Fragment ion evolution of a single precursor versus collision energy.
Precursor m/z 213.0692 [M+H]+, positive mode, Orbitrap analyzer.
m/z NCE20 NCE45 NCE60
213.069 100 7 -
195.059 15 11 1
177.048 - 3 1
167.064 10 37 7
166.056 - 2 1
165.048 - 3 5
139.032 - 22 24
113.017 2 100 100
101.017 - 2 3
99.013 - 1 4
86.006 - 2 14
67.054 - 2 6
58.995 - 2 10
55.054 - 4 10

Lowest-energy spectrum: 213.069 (C9H13N2O2S+) on top. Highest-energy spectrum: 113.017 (C4H5N2S+) on top.
Fragments: 195.059 C9H11N2OS+; 167.064 C8H11N2S+; 139.032 C6H7N2S+; 113.017 C4H5N2S+; 86.006 C3H4NS+; 55.054 C4H7+
Formula: C9H12N2O2S
Smiles: O=C(O)C1CCN(c2nccs2)CC1
